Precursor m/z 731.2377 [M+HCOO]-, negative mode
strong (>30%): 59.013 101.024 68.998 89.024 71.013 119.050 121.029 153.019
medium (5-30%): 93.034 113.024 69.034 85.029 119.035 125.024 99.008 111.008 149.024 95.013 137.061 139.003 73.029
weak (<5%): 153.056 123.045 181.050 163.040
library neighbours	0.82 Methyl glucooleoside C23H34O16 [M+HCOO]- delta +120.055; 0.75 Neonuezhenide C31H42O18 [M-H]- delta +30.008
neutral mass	686.2422
formula	C31H42O17
diagnostic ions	113.024 = hexuronic-acid or hexose ring fragment; 59.013 = acetate or sugar cross-ring ion
np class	Terpenoids; Monoterpenoids
groups	ester, phenol, alcohol, methoxy, glycoside, benzene ring
name	Nuezhenide
smiles	CC=C1C(OC2OC(CO)C(O)C(O)C2O)OC=C(C(=O)OC)C1CC(=O)OCC1OC(OCCc2ccc(O)cc2)C(O)C(O)C1O
instrument	Orbitrap ID-X
collision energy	NCE 60%
